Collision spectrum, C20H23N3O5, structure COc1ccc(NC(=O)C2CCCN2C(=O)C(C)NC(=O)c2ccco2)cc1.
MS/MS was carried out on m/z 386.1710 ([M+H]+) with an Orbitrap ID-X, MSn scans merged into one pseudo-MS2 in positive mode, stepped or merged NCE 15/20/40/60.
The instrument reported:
70.0650|100, 221.1289|65, 95.0125|23, 138.0549|5, 263.1033|4, 166.0501|4
